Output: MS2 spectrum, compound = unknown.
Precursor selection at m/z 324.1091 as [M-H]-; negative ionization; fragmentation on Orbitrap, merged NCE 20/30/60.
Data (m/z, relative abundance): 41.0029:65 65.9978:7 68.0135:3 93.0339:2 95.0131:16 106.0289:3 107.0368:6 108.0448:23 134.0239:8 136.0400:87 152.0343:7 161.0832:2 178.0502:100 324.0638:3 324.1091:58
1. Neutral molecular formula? C16H15N5O3
2. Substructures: amide; benzene ring; imidazole
3. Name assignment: N-(2H-1,3-BENZODIOXOL-5-YL)-3-({IMIDAZO[1,2-A]PYRAZIN-3-YL}AMINO)PROPANAMIDE
4. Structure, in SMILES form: c1cncc2ncc(NCCC(=O)Nc3ccc4c(c3)OCO4)n12
